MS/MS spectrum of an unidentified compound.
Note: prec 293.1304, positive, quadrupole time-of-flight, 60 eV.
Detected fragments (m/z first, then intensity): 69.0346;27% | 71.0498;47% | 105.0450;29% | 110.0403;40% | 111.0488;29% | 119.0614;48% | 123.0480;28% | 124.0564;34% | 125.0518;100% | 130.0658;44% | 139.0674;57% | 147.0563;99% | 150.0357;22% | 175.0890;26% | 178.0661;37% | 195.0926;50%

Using [M+H]+, the arithmetic 293.1304 - 1.0073 gives 292.1231 Da for M.
10 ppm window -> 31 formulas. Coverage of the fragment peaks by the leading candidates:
C8H17FN8OS +0.4 ppm, 78%
C15H17FN2O3 +2.7 ppm, 88%
C15H20N2O2S -4.9 ppm, 85%
C13H14F2N6 -5.7 ppm, 78%
C8H14F2N8O2 +8.0 ppm, 83%
Record: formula C15H17FN2O3; mass accuracy +2.7 ppm; RDBE 8; chosen by fragment support.
Interpretation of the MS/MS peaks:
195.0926 C10H12FN2O+, loss of C5H6O2
178.0661 C10H9FNO+, loss of C5H9NO2
139.0674 C7H8FN2+, loss of C8H10O3
125.0518 C6H6FN2+, loss of C9H12O3
124.0564 C7H7FN+, loss of C8H11NO3
110.0403 C6H5FN+, loss of C9H13NO3
71.0498 C4H7O+, loss of C11H11FN2O2
Here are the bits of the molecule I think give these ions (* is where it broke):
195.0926 *Nc1ccc(N2CCCC2=O)c(F)c1
178.0661 *c1ccc(N2CCCC2=O)c(F)c1
110.0403 *Nc1ccc(*)c(F)c1
71.0498 *C1CCCO1
Record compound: N-[3-fluoro-4-(2-oxopyrrolidin-1-yl)phenyl]oxolane-2-carboxamide [C15H17FN2O3] O=C(Nc1ccc(N2CCCC2=O)c(F)c1)C1CCCO1
